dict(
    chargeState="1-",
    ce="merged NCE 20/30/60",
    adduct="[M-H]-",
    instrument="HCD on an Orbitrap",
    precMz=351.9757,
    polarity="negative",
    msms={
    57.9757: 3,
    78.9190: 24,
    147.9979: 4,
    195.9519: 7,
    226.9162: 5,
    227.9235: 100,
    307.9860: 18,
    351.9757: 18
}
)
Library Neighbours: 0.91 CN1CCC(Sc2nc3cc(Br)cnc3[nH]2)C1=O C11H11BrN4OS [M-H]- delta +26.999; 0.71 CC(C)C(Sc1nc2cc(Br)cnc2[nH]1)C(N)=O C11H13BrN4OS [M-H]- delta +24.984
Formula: C13H12BrN3O2S
Neutral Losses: CO2 (carbon dioxide) to 307.9860
Groups: lactone, thioether, pyridine, imidazole, aryl bromide
Smiles: O=C1OC(CSc2nc3ncc(Br)cc3[nH]2)CC12CC2
